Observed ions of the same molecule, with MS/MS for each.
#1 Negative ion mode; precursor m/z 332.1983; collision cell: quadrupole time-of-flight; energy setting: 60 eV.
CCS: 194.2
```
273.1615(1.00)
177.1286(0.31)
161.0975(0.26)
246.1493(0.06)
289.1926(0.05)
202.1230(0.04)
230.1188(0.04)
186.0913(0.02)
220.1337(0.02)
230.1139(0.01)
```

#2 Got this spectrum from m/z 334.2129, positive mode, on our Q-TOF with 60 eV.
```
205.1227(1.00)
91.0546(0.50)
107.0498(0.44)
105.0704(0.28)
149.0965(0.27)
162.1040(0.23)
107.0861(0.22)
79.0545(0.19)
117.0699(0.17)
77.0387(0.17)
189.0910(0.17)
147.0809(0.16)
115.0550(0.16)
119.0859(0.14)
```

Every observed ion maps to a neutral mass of 333.2056 from 332.1983 as [M-H]-, 333.2056 from 334.2129 as [M+H]+.
formula: C18H27N3O3
fragments: from the [M+H]+ precursor, 205.1227 C13H17O2+, 117.0699 C9H9+, 107.0861 C8H11+, 105.0704 C8H9+, 91.0546 C7H7+
smiles: N1(C(N)=O)CCC(NC(=O)c2cc(C(C)C)cc(C(C)C)c2O)C1
